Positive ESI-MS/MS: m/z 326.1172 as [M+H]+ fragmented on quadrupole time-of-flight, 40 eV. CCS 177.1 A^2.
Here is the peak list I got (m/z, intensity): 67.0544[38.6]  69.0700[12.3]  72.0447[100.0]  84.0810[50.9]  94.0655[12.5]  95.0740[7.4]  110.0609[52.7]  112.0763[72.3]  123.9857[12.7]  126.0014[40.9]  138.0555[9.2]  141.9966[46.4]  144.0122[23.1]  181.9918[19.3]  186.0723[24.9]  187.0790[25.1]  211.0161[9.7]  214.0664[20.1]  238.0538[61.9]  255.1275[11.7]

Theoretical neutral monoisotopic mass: 325.1096. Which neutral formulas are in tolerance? C14H19N3O4S (+0.9 ppm), C16H21Cl2N3 (-4.1 ppm), C14H22ClF2NOS (+6.3 ppm); 56 CHNOPSFCl formulas within 10 ppm. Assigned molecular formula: C14H19N3O4S. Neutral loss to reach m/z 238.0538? C3H8N2O. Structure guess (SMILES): CN(C)C(=O)N1CCC(C(=O)Nc2cc(C(=O)O)cs2)CC1.
